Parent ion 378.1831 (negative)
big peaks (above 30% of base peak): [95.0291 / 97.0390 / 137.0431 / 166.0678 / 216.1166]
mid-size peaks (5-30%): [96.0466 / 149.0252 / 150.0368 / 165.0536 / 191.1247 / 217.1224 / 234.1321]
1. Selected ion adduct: [M+HCOO]-
2. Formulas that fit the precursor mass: C18H24FN3O2 (-1.1 ppm), C13H27F4N3S (-3.9 ppm), C14H28N3O4P (+9.5 ppm); 26 CHNOPSFCl formulas within 10 ppm
3. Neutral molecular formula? C18H24FN3O2
4. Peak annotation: 166.0678 C9H9FNO-; 97.0390 C4H5N2O-; 95.0291 C6H4F-
5. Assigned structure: O=C1CN(CC(=O)NC(c2ccc(F)cc2)C2CCCC2)CCN1
6. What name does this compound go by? N-[cyclopentyl(4-fluorophenyl)methyl]-2-(3-oxopiperazin-1-yl)acetamide
7. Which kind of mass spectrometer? Bruker timsTOF Pro 2
8. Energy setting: 60 eV
9. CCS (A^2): 191.1
